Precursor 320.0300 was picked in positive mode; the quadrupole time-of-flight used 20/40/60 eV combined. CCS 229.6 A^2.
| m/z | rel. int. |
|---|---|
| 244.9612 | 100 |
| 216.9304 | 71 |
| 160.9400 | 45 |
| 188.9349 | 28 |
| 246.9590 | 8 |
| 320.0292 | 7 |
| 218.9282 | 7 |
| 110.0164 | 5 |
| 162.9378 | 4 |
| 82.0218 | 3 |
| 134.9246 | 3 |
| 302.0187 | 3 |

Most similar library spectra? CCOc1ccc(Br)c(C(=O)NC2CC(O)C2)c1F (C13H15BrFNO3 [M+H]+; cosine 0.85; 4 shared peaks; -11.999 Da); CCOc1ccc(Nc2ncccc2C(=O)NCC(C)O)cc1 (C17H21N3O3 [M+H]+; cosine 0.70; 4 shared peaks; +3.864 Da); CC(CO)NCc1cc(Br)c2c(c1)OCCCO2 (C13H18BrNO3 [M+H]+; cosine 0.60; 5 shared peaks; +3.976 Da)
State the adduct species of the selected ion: [M+H]+
What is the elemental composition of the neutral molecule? C12H15BrFNO3
Detected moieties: amide; alcohol; benzene ring; aryl fluoride; aryl bromide
Resolved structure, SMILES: CCOc1ccc(Br)c(C(=O)NC(C)CO)c1F
